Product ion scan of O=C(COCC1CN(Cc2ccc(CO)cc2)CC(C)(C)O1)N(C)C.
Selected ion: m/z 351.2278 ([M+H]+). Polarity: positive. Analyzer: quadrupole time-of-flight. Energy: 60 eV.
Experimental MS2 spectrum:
77.039 / 96 C6H5+
79.055 / 5 C6H7+
82.067 / 2 C5H8N+
84.081 / 6 C5H10N+
86.060 / 4 C4H8NO+
91.055 / 100 C7H7+
93.071 / 70 C7H9+
103.055 / 7 C8H7+
104.071 / 4 C4H10NO2+
105.071 / 3 C8H9+
109.077 / 3 C6H9N2+
121.066 / 26 C8H9O+
126.092 / 4 C7H12NO+
Ion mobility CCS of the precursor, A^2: 188.8
